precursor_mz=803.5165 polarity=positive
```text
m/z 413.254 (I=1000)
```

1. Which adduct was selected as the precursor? [2M+Na]+
2. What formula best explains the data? C21H34N4O3
3. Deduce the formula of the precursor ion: C42H68N8NaO6+
4. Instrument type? Bruker timsTOF Pro 2
5. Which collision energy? 60 eV
6. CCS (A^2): 277.1
